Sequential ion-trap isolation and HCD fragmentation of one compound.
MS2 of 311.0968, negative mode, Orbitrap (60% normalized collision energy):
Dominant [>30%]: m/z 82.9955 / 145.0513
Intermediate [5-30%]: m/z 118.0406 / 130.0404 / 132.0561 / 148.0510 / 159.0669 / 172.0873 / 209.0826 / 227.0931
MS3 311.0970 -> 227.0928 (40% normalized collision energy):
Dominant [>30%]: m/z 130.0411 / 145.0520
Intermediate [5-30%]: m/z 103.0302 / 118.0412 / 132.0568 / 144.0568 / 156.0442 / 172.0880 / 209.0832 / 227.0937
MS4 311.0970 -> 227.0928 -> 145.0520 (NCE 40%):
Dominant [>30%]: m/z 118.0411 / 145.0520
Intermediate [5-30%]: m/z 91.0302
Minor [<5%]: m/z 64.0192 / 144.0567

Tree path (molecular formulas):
C16H15N4OS- -(C4H4S)-> C12H11N4O- -(C5H6O)-> C7H5N4-
1. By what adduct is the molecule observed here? [M-H]-
2. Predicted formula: C16H16N4OS
3. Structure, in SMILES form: OC(CNc1ncnc2ncccc12)(c1cccs1)C1CC1
